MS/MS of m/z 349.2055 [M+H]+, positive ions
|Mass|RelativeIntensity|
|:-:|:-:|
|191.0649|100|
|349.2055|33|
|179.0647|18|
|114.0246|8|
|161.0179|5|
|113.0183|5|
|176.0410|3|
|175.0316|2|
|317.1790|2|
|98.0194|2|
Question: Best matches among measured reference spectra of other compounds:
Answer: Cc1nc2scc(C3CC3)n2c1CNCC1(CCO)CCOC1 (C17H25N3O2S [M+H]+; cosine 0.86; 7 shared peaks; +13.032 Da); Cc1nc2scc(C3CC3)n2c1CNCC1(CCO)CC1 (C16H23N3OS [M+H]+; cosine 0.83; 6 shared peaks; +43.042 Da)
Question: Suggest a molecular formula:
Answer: C18H28N4OS
Question: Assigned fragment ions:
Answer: 191.0649 C10H11N2S+; 179.0647 C9H11N2S+; 176.0410 C9H8N2S+; 161.0179 C8H5N2S+
Question: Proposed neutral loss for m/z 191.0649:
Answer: C8H18N2O
Question: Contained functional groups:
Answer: methoxy, secondary amine, tertiary amine, piperidine, imidazole, thiazole
Question: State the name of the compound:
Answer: N-({3-cyclopropyl-6-methylimidazo[2,1-b][1,3]thiazol-5-yl}methyl)-1-(2-methoxyethyl)piperidin-4-amine
Question: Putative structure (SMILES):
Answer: COCCN1CCC(NCc2c(C)nc3scc(C4CC4)n23)CC1
Question: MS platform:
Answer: Bruker timsTOF Pro 2
Question: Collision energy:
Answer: 20/40/60 eV combined
Question: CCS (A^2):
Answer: 190.1
